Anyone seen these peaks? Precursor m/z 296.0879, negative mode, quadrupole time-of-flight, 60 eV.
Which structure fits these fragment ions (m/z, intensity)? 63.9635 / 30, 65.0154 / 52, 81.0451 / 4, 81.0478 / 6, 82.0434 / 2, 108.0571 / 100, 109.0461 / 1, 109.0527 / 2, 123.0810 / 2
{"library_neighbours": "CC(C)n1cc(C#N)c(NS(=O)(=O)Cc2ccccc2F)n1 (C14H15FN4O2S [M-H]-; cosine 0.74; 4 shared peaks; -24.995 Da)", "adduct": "[M-H]-", "neutral_mass": "297.0947", "candidate_formulas": "C15H20ClNOS (-0.8 ppm), C13H16FN3O2S (+1.5 ppm), C10H18Cl2FN5 (+9.6 ppm); 35 CHNOPSFCl formulas within 10 ppm", "formula": "C13H16FN3O2S", "fragments": "108.0571 C5H6N3-, 63.9635 O2S-", "smiles": "CC(C)n1nccc1NS(=O)(=O)Cc1cccc(F)c1", "name": "1-(3-fluorophenyl)-N-[1-(propan-2-yl)-1H-pyrazol-5-yl]methanesulfonamide"}
